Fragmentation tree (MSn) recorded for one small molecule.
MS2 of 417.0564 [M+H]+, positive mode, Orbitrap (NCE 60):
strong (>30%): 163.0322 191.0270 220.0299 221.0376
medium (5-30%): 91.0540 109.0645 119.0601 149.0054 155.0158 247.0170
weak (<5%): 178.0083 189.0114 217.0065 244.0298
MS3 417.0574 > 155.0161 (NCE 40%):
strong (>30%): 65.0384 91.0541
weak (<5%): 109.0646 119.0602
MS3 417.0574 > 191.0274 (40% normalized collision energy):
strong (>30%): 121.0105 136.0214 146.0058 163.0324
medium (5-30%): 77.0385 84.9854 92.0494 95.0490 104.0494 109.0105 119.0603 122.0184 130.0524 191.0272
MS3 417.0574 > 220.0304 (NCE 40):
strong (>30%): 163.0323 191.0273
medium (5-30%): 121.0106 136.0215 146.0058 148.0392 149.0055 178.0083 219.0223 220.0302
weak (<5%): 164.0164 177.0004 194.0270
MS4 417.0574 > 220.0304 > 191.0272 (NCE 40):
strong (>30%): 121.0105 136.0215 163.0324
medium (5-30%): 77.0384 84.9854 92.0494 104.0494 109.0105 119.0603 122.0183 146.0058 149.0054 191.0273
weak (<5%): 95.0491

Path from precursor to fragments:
C19H17N2O5S2+ -(C12H10N2O3S)-> C7H7O2S+
C19H17N2O5S2+ -(C10H10O4S)-> C9H7N2OS+
- What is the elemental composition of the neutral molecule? C19H16N2O5S2
- Inferred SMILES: O1COc2ccc(-c3csc(NC(=O)CS(=O)(=O)c4ccc(C)cc4)n3)cc21
